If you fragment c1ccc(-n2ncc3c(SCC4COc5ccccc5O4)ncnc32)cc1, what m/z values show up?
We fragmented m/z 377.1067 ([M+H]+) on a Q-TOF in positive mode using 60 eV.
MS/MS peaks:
peak 91.054 / 100 (C7H7+), peak 121.029 / 98 (C7H5O2+), peak 253.055 / 81 (C13H9N4S+), peak 77.039 / 55 (C6H5+), peak 109.029 / 47 (C6H5O2+), peak 226.044 / 42 (C12H8N3S+), peak 103.054 / 35 (C8H7+), peak 81.034 / 35 (C5H5O+), peak 185.018 / 25, peak 227.040 / 25 (C11H7N4S+), peak 195.067 / 24 (C11H7N4+), peak 168.056 / 21, peak 228.045 / 20, peak 223.100 / 17, peak 149.061 / 15 (C9H9O2+), peak 235.098 / 15
